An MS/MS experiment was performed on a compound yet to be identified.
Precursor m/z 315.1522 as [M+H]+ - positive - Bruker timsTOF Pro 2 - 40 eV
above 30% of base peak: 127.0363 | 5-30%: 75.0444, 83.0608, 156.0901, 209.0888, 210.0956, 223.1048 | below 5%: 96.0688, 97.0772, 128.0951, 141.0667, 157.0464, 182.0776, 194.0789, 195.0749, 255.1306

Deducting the [M+H]+ adduct from the precursor gives 315.1522 - 1.0073 = 314.1449 Da.
38 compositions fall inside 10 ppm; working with C15H20F2N2O3 (+2.3 ppm; RDBE 6).
The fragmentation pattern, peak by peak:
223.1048 C12H13F2N2+, loss of C3H8O3
209.0888 C11H11F2N2+, loss of C4H10O3
156.0901 C7H12N2O2+, loss of C8H9F2O
127.0363 C7H5F2+, loss of C8H16N2O3
97.0772 C5H9N2+, loss of C10H12F2O3
83.0608 C4H7N2+, loss of C11H14F2O3
75.0444 C3H7O2+, loss of C12H14F2N2O
Structural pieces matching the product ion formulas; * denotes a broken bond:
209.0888 *N1CCN(Cc2c(F)cccc2F)CC1
127.0363 *Cc1c(F)cccc1F
97.0772 *CN1CCN(*)CC1
83.0608 *N1CCN(*)CC1
The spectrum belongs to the C15H20F2N2O3 compound COC(OC)C(=O)N1CCN(Cc2c(F)cccc2F)CC1.
